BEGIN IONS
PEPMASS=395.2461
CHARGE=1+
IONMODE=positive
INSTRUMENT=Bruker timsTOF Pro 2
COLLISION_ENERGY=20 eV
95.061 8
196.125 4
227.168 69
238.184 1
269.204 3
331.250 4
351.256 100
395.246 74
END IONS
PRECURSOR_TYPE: [M+H]+
Candidate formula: C20H31FN4O3
Can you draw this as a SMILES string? Cn1ccnc1CN1CC(F)CC1CN(C)C(=O)C1(C(=O)O)CCCCCC1
